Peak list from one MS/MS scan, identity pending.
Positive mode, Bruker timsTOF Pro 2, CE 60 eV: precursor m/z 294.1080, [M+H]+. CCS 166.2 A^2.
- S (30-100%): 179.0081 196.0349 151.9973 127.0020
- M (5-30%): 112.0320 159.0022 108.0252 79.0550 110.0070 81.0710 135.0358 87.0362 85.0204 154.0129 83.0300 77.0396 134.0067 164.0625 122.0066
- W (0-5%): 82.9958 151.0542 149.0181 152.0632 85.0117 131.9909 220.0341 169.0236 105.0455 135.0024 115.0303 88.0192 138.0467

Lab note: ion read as [M+H]+, so M = 294.1080 - 1.0073 = 293.1007 Da.
Of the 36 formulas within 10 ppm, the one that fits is C14H16FN3OS (+3.1 ppm, RDBE 8).
Assigned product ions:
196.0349 C8H7FN3S+, loss of C6H10O
179.0081 C8H4FN2S+, loss of C6H13NO
164.0625 C8H7FN3+, loss of C6H10OS
152.0632 C7H7FN3+, loss of C7H10OS
135.0358 C7H4FN2+, loss of C7H13NOS
112.0320 C4H3FN3+, loss of C10H14OS
81.0710 C6H9+, loss of C8H8FN3OS
Putative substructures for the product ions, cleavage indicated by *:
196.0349 *Nc1ncc(F)c(-c2ccsc2)n1
179.0081 *c1ncc(F)c(-c2ccsc2)n1
112.0320 *Nc1ncc(F)c(*)n1
81.0710 *CC1CCC(*)C1
The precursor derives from [(1R,3S)-3-{[5-fluoro-4-(thiophen-3-yl)pyrimidin-2-yl]amino}cyclopentyl]methanol (C14H16FN3OS), SMILES OCC1CCC(Nc2ncc(F)c(-c3ccsc3)n2)C1.
